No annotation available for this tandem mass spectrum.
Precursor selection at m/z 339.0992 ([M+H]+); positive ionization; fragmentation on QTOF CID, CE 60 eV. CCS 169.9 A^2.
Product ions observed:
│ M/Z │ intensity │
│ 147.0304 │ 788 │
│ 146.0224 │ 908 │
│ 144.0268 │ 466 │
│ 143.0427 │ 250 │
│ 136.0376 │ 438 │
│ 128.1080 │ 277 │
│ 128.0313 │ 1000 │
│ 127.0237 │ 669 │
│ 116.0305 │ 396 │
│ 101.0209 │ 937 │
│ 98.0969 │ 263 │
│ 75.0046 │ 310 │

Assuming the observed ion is [M+H]+, M is 339.0992 - 1.0073 = 338.0919 Da.
Taking C13H17F3N2O3S from the 98 candidates at 10 ppm (+2.1 ppm error, RDBE 5).
Proposed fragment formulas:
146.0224 C6H3F3N+, loss of C7H15NO3S
128.1080 C7H14NO+, loss of C6H4F3NO2S
98.0969 C6H12N+, loss of C7H6F3NO3S
Candidate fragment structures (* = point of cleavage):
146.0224 *c1ccc(C(F)(F)F)nc1
128.1080 *N1CCCC(C)C1CO
98.0969 *C1C(C)CCCN1*
Top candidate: (3-methyl-1-{[6-(trifluoromethyl)pyridin-3-yl]sulfonyl}piperidin-2-yl)methanol, C13H17F3N2O3S, SMILES CC1CCCN(S(=O)(=O)c2ccc(C(F)(F)F)nc2)C1CO
